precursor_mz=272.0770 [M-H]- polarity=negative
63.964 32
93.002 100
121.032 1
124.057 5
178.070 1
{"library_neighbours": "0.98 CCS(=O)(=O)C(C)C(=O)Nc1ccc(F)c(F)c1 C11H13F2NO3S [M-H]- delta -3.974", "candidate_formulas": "C11H15NO7 (-2.1 ppm), C12H16FNO3S (+2.9 ppm), C8H16FNO8 (-6.3 ppm); 25 CHNOPSFCl formulas within 10 ppm", "formula": "C12H16FNO3S", "fragments": "124.057 C7H7FN-; 93.002 C2H5O2S-; 63.964 O2S-", "groups": "amide; sulfone; benzene ring; aryl fluoride", "smiles": "CCS(=O)(=O)C(C)C(=O)Nc1cc(F)ccc1C", "instrument": "Bruker timsTOF Pro 2", "collision_energy": "40 eV", "ccs": "158.1"}
